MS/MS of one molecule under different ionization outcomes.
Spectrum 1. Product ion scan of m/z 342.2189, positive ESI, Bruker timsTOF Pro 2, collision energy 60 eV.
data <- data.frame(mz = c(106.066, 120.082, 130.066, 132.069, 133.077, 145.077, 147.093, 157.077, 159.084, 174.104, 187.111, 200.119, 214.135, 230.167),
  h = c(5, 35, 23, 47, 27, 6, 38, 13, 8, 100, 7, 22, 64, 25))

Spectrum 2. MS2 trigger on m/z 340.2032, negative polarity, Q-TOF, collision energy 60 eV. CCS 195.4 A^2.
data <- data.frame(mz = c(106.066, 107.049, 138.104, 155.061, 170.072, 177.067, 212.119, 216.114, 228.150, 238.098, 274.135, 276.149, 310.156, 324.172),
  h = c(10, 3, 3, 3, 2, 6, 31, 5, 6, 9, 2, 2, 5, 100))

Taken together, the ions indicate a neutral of 341.2116 from 342.2189 as [M+H]+, 341.2105 from 340.2032 as [M-H]-.
formula: C20H27N3O2
fragments: from the [M-H]- precursor, 324.172 C19H22N3O2-; 238.098 C14H12N3O-; 212.119 C13H14N3-; 177.067 C9H9N2O2-; 106.066 C7H8N-
smiles: Cc1cccc(-n2nc(C(C)(C)C)cc2NC(=O)C2CCOCC2)c1
